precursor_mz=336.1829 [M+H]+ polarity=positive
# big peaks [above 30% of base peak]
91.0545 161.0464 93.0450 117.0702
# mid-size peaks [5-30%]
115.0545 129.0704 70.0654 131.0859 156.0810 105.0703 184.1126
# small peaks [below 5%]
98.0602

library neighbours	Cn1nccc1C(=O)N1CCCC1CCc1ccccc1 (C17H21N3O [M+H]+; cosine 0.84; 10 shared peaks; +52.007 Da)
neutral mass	335.1746
formula	C19H21N5O
fragments	161.0464 C7H5N4O+, 117.0702 C9H9+, 115.0545 C9H7+, 93.0450 C5H5N2+, 91.0545 C7H7+
diagnostic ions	91.0545 = benzyl/tropylium, 70.0654 = pyrrolinium (proline/pyrrolidine immonium)
groups	urea, benzene ring, pyridine, pyrrolidine
smiles	c1(CCC2CCCN2C(=O)Nc2nnc3ccccn23)ccccc1
instrument	Bruker timsTOF Pro 2
collision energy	60 eV
ccs	180.6
